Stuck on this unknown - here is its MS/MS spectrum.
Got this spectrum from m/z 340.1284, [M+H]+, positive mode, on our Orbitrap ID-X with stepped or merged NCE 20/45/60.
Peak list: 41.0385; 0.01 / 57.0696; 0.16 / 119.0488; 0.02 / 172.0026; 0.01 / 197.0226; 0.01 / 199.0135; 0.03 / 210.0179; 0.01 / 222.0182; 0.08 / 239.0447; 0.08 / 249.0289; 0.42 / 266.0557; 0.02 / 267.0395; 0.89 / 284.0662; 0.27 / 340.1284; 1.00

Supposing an [M+H]+ ion, M works out to 340.1284 - 1.0073 = 339.1211 Da.
A 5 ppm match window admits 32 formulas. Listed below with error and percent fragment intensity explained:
C14H21F3NO3P 0.0 ppm, 92%
C10H21N5O6S -0.4 ppm, 97%
C16H19F2N3OS -1.7 ppm, 100%
C9H19FN7O4P -2.6 ppm, 98%
Peak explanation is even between C16H19F2N3OS and C9H19FN7O4P. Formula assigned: C16H19F2N3OS (-1.7 ppm, RDBE 8).
Subformula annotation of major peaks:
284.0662 C12H12F2N3OS+, loss of butene (C4H8)
267.0395 C12H9F2N2OS+, loss of C4H11N
249.0289 C12H7F2N2S+, loss of C4H13NO
239.0447 C11H9F2N2S+, loss of C5H11NO
222.0182 C11H6F2NS+, loss of C5H14N2O
57.0696 C4H9+, loss of C12H11F2N3OS; butyl cation
Fragmentation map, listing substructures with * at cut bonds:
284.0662 *NC(=O)C1CCN(c2nc3c(F)cc(F)cc3s2)C1
267.0395 *C(=O)C1CCN(c2nc3c(F)cc(F)cc3s2)C1
239.0447 *C1CCN(c2nc3c(F)cc(F)cc3s2)C1
57.0696 *C(C)(C)C
The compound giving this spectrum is N-tert-butyl-1-(4,6-difluoro-1,3-benzothiazol-2-yl)pyrrolidine-3-carboxamide, C16H19F2N3OS, SMILES C1(C(=O)NC(C)(C)C)CCN(c2nc3c(F)cc(F)cc3s2)C1.
